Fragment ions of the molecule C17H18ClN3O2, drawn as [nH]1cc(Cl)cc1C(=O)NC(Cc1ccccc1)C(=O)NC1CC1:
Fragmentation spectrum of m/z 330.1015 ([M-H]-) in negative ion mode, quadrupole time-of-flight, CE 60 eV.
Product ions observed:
# Strong, over 30%
98.988	99.996
# Medium, 5 to 30%
118.066	124.991	126.983	143.002
# Weak, up to 5%
116.050	138.001	155.001	181.003	183.032
